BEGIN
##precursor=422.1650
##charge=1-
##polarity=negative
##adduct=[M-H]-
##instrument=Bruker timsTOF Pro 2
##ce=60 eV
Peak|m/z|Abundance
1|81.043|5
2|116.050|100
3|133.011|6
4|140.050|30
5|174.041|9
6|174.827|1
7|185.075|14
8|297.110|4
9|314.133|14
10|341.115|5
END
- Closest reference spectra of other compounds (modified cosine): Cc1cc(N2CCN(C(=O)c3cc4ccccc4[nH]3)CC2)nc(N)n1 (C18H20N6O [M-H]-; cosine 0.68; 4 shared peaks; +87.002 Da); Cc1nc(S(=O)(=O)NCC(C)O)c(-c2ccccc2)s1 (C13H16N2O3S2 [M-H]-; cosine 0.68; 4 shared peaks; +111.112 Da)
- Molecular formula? C22H25N5O2S
- What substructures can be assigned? amide; benzene ring; piperidine; pyrazole; thiazole
- Which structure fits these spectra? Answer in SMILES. Cn1cc(C(=O)NCC2CCN(C(=O)c3cnc(Cc4ccccc4)s3)CC2)cn1
